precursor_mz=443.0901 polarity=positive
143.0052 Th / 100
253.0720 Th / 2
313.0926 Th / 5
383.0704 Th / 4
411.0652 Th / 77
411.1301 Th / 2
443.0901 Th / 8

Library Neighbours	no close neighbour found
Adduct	[M+H]+
Formula	C21H16ClFN4O4
Groups	ester, methoxy, benzene ring, aryl fluoride, aryl chloride
Smiles	COC(=O)c1cccc(-n2ccn3c(=O)n(Cc4c(F)cccc4Cl)nc3c2=O)c1C
Instrument	Orbitrap ID-X
Collision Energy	NCE 30
